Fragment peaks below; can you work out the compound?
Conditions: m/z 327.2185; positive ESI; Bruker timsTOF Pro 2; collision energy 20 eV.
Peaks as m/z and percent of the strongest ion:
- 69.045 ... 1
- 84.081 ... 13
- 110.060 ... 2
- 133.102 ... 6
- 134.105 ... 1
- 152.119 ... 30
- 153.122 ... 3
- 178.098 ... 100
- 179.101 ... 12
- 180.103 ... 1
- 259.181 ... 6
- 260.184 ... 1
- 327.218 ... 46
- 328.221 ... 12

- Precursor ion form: [M+H]+
- Formula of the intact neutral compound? C19H26N4O
- Which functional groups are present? urea, benzene ring, piperidine, pyrazole
- Output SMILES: C(CNC(=O)N1CCC(n2cccn2)CC1)c1c(C)cccc1C
